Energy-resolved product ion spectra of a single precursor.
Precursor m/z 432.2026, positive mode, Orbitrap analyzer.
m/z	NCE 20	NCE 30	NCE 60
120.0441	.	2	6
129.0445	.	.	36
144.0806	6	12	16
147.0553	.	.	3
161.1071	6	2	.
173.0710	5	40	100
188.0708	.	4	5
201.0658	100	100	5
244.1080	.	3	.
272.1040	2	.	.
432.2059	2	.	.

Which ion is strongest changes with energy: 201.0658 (C11H9N2O2+) at the low end, 173.0710 (C10H9N2O+) at the high end.
1. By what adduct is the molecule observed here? [M+H]+
2. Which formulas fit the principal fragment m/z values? 201.0658 C11H9N2O2+, 173.0710 C10H9N2O+, 144.0806 C10H10N+, 129.0445 C8H5N2+
3. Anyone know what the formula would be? C24H25N5O3
4. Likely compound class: Organic acids and derivatives > Carboxylic acids and derivatives
5. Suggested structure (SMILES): N(CCc1c[nH]c2ccccc12)C(=O)C(C)NC(=O)C(C)n1cnc2ccccc2c1=O
